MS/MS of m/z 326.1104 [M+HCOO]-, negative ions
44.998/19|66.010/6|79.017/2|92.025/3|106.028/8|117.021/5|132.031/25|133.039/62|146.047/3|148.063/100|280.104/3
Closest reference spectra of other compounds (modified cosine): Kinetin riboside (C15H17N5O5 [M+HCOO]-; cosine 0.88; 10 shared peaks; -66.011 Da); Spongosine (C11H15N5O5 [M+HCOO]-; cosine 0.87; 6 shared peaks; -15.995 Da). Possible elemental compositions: C11H15N5O4 (-0.7 ppm), C11H23NO3S2 (+0.9 ppm), C13H22Cl2FN (+3.1 ppm), C8H16FN5O5 (-4.8 ppm); 9 CHNOPSFCl formulas within 5 ppm. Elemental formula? C11H15N5O4. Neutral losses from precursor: CH2O2 (formic acid from the adduct) to 280.104. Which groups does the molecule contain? alcohol, imidazole, pyrimidine. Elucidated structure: CNc1ncnc2c1ncn2C1OC(CO)C(O)C1O. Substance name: N6-Methyladenosine. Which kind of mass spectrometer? Orbitrap ID-X, MSn scans merged into one pseudo-MS2. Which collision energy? merged NCE 15/20/40/60.
